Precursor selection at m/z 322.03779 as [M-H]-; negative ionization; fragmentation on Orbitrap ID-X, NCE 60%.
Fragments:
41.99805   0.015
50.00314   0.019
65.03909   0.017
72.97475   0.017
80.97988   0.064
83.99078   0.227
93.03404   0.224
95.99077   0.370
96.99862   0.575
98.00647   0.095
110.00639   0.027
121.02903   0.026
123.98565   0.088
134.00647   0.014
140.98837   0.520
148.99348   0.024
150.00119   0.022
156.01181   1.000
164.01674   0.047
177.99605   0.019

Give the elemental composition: C14H13NO6S. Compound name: 3-({[2-(methoxycarbonyl)-3-thienyl]amino}carbonyl)-7-oxabicyclo[2.2.1]hept-5-ene-2-carboxylic acid. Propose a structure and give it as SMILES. COC(=O)c1sccc1NC(=O)C1C2C=CC(O2)C1C(=O)O.
